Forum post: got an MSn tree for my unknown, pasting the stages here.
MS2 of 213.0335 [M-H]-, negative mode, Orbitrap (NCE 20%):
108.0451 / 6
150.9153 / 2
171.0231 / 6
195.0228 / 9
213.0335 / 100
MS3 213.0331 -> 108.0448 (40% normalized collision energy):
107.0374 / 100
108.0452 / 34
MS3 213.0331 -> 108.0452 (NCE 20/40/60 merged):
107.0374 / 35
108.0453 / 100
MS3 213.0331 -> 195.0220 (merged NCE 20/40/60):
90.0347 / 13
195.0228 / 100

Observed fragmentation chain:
C8H9N2O3S- -(H2O)-> C8H7N2O2S-
FORMULA	C8H10N2O3S
CLASS	Benzenoids > Benzene and substituted derivatives > Benzenesulfonamides
SMILES	Nc1ccc(S(=O)(=O)NC(C)=O)cc1
NAME	sulfacetamide
